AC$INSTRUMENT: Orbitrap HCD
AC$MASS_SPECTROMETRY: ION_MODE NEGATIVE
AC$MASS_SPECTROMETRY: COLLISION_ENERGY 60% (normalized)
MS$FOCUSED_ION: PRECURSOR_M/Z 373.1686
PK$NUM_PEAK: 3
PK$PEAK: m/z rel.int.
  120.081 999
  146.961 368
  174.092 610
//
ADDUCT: [M+Cl]-
CANDIDATE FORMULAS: C21H26N2O2 (-0.7 ppm), C18H30ClF3 (+1.1 ppm), C13H28ClFN6O (-1.5 ppm), C14H26N8S (-2.7 ppm); 13 CHNOPSFCl formulas within 5 ppm
FORMULA: C21H26N2O2
SMILES: Cc1ccc(NC(=O)CCCC(=O)Nc2ccc(C)c(C)c2)cc1C
